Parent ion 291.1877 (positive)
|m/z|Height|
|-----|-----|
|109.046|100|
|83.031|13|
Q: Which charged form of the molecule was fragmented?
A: [M+H]+
Q: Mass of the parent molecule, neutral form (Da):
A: 290.1794
Q: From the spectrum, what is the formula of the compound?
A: C17H23FN2O
Q: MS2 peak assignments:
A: 109.046 C7H6F+
Q: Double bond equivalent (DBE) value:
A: 7
Q: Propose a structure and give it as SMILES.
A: CC(NC(=O)C1CCCN1Cc1ccc(F)cc1)C1CC1
Q: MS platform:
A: Bruker timsTOF Pro 2
Q: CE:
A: 60 eV
Q: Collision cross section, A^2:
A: 170.5
